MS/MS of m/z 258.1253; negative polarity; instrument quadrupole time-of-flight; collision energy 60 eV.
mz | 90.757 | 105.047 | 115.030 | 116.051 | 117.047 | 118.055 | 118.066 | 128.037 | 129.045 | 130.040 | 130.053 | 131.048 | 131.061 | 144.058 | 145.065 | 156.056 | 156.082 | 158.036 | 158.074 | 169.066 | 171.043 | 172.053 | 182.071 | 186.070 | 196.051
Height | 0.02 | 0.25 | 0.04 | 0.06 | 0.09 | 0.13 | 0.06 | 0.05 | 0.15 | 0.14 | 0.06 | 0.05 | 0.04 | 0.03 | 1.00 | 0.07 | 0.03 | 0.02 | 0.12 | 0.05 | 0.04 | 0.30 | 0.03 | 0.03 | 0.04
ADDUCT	[M-H]-
FORMULA	C14H17N3O2
SMILES	Cc1cc(NC(=O)CC2CCOC2)cc2[nH]ncc12
